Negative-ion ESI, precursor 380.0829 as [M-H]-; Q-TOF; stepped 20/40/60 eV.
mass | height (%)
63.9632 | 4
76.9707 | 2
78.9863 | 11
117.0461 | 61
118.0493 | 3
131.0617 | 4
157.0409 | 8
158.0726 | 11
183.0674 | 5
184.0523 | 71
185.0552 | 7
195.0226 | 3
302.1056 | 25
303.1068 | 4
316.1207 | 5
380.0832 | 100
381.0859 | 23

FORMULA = C18H15N5O3S
FRAGMENTS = 302.1056 C17H12N5O-, 195.0226 C8H7N2O2S-, 184.0523 C10H6N3O-, 158.0726 C9H8N3-, 117.0461 C7H5N2-, 78.9863 CH3O2S-, 63.9632 O2S-
SMILES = O=S(C)(=O)c1nc(C(=O)Nc2cccc(-c3cn[nH]c3)c2)c2ccccn12
